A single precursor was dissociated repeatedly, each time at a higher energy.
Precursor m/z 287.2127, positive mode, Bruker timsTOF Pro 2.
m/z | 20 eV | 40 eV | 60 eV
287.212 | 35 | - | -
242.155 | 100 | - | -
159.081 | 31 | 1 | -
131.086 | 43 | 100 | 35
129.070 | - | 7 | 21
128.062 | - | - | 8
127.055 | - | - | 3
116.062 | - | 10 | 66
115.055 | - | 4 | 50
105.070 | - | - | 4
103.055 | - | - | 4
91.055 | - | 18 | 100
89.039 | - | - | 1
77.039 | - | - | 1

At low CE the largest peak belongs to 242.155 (C16H20NO+); by high CE, 91.055 (C7H7+) is largest.
1. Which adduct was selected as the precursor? [M+H]+
2. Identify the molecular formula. C18H26N2O
3. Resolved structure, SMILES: Cc1cccc(C2(C(=O)NCC(C3CC3)N(C)C)CC2)c1
